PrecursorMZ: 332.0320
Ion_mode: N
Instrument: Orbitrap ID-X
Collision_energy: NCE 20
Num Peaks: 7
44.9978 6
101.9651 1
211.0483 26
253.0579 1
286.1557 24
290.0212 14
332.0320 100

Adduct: [M-H]-
Candidate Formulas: C12H10F3N3O3S (-0.7 ppm), C16H13FNO2PS (+1.2 ppm), C14H14ClF2NO2S (-2.7 ppm), C12H8ClF4N5 (-3.5 ppm); 45 CHNOPSFCl formulas within 5 ppm
Formula: C12H10F3N3O3S
Fragments: 290.0212 C10H7F3N3O2S-, 211.0483 C10H6F3N2-
Neutral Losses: C2H2O (ketene) to 290.0212
Smiles: CC(=O)NS(=O)(=O)c1cnn(-c2cccc(C(F)(F)F)c2)c1
